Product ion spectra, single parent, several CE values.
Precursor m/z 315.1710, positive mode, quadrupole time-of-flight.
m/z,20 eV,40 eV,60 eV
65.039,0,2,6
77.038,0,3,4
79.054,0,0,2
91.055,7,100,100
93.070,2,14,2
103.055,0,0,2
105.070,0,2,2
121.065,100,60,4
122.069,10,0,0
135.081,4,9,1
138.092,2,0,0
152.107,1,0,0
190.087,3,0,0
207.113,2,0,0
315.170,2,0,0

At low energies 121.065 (C8H9O+) dominates the spectrum; 91.055 (C7H7+) does so at high energies.
adduct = [M+H]+
fragments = 121.065 C8H9O+; 93.070 C7H9+; 91.055 C7H7+
formula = C18H22N2O3
smiles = c1cc(CCNC(=O)NCc2ccccc2OC)ccc1OC
